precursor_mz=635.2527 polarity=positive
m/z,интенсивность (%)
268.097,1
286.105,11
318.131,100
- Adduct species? [2M+H]+
- What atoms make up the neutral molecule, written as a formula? C15H18F3NO3
- Best-matching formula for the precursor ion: C30H37F6N2O6+
- Major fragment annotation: 318.131 C15H19F3NO3+; 286.105 C14H15F3NO2+
- Rings/DBs: 6
- Translate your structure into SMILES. c1c(C(=O)N2CCC(CO)(OC)CC2)cccc1C(F)(F)F
- Substance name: {4-methoxy-1-[3-(trifluoromethyl)benzoyl]piperidin-4-yl}methanol
- Instrument: Bruker timsTOF Pro 2
- Which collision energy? 20 eV
- CCS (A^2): 241.0
